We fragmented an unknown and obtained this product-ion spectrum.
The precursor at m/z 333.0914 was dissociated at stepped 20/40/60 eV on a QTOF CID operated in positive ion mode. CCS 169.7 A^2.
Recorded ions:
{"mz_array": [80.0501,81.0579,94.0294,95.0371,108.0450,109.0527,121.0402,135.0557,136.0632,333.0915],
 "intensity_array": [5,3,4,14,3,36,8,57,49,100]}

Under [M+H]+, neutral M equals 333.0914 - 1.0073 = 332.0841 Da.
Of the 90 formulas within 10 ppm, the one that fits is C16H16N2O4S (+3.1 ppm, RDBE 10).
MS2 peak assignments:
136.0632 C7H8N2O+, loss of C9H9O3S
135.0557 C7H7N2O+, loss of C9H10O3S
121.0402 C6H5N2O+, loss of C10H12O3S
109.0527 C6H7NO+, loss of C10H10NO3S
95.0371 C5H5NO+, loss of C11H12NO3S
94.0294 C5H4NO+, loss of C11H13NO3S
80.0501 C5H6N+, loss of C11H11NO4S
Fragment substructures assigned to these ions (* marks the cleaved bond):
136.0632 *N1CCOc2ccncc21
135.0557 *N1CCOc2ccncc21
109.0527 *COc1ccncc1*
95.0371 *Oc1ccncc1*
Our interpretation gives 4-[(2-methyl-2,3-dihydro-1-benzofuran-7-yl)sulfonyl]-2H,3H,4H-pyrido[4,3-b][1,4]oxazine (C16H16N2O4S): CC1Cc2cccc(S(=O)(=O)N3CCOc4ccncc43)c2O1
